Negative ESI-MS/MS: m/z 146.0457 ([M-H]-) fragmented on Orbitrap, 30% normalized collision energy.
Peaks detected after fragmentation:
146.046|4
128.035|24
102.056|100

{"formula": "C5H9NO4", "groups": "carboxylic acid, primary amine", "smiles": "NC(CCC(=O)O)C(=O)O", "reported_from": "Caenorhabditis elegans, Pisum sativum, Escherichia coli and 22 more"}
